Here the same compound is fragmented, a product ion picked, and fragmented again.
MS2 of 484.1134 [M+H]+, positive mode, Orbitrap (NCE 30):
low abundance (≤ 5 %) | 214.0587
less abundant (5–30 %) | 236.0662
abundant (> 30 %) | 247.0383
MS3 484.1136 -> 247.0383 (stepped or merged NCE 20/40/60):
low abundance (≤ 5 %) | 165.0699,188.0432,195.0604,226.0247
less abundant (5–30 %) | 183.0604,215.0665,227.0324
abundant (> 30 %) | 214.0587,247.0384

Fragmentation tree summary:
C24H20F2N3O4S+ -(C10H11N3O4)-> C14H9F2S+
{"formula": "C24H19F2N3O4S", "smiles": "O=C1c2c(O)c(=O)ccn2N(C2c3ccccc3SCc3c2ccc(F)c3F)C2COCCN12", "name": "Baloxavir"}
